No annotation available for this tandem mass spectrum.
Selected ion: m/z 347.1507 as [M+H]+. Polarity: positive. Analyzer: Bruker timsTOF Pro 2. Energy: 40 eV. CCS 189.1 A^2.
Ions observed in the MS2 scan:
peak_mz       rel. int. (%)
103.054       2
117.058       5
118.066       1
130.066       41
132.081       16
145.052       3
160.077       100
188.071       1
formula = C20H18N4O2
smiles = COc1cccc2[nH]cc(CC(=O)Nc3cccc(-c4cn[nH]c4)c3)c12
